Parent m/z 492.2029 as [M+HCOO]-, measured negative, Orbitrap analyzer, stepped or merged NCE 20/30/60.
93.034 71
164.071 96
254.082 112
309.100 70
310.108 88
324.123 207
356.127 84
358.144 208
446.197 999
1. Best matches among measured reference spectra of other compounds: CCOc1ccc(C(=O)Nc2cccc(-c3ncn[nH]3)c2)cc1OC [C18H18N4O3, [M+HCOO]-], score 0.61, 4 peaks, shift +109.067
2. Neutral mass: 447.2046
3. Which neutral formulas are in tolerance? C27H29NO5 (+0.3 ppm), C20H34F5NS2 (-1.3 ppm), C15H32F2N5O6P (-2.5 ppm), C17H31Cl2N9O (+4.1 ppm); 72 CHNOPSFCl formulas within 5 ppm
4. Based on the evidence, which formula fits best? C27H29NO5
5. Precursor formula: C28H30NO7-
6. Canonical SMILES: CCOc1ccc(C2C(C(=O)OC)=C(C)NC3=C2C(=O)CC(c2ccc(OC)cc2)C3)cc1
